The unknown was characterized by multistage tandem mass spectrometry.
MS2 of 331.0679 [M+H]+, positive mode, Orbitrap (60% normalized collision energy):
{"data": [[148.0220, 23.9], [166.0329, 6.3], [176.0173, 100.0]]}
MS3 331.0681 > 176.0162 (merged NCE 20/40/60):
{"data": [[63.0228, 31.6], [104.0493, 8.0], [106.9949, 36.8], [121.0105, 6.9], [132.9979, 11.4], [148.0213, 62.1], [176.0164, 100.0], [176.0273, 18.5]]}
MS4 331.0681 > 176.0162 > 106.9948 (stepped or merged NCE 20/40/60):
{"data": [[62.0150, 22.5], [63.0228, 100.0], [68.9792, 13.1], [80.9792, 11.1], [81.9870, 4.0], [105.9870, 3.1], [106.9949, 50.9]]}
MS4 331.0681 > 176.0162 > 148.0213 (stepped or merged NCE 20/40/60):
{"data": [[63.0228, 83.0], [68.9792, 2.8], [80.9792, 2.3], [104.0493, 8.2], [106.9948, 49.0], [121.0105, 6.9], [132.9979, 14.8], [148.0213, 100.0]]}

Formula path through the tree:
C15H15N4OS2+ -(C6H9N3S)-> C9H6NOS+ -(CO)-> C8H6NS+
Formula: C15H14N4OS2
Smiles: Cc1nc2ccc(C(=O)Nc3c4c(nn3C)CSC4)cc2s1
